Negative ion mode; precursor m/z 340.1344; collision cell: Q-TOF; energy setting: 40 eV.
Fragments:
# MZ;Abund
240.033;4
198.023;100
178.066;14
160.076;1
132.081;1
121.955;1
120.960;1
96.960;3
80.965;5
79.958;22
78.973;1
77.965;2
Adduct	[M-H]-
Formula	C15H23N3O4S
Smiles	C1CN(S(=O)(=O)NC(CC(=O)O)c2ccc(C)cc2)CCN1C
